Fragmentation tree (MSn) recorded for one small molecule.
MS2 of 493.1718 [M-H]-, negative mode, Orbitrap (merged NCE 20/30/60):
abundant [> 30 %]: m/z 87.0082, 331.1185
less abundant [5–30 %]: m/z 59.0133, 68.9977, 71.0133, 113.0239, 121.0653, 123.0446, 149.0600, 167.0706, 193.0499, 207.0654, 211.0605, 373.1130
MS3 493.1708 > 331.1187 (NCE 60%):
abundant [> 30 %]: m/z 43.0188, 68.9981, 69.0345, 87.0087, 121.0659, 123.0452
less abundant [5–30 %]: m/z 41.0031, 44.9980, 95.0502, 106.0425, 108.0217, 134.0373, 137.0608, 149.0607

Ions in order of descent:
C24H29O11- -(C6H10O5)-> C18H19O6-
formula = C24H30O11
smiles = O1C(CO)C(O)C(O)C(O)C1OC1OC=C(C(=O)OCCc2ccc(O)cc2)C2CC(=O)C(C)C12
name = Syringopicroside
reported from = Syringa reticulata
